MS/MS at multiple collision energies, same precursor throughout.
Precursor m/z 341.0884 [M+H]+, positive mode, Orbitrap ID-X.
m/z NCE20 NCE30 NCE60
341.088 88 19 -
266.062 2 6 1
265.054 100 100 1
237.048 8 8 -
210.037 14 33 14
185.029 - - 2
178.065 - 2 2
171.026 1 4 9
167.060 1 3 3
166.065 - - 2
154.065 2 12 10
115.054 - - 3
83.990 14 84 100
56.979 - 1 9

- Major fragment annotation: 265.054 C14H9N4S+
- Give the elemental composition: C17H16N4S2
- Give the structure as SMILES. CCCSCc1nnc2sc(-c3cccc4ccccc34)nn12
